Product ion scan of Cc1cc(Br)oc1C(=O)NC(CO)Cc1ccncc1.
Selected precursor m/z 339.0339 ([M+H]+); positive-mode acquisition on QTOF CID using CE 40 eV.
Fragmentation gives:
over 30%: [93.057 [C6H7N+] / 136.076 [C8H10NO+]]
5 to 30%: [186.940 [C6H4BrO2+]]
up to 5%: [106.066 [C7H8N+] / 118.066 [C8H8N+]]
